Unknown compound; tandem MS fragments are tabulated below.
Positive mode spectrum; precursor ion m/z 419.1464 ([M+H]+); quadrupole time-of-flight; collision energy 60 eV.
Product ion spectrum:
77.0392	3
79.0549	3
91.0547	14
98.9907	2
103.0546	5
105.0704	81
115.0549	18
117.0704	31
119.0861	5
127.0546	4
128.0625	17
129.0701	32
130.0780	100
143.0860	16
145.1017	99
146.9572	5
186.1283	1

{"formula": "C21H26N2O3S2", "smiles": "Cc1cc(C)cc(C2(C(=O)N3CCC(NS(=O)(=O)c4cccs4)CC3)CC2)c1"}
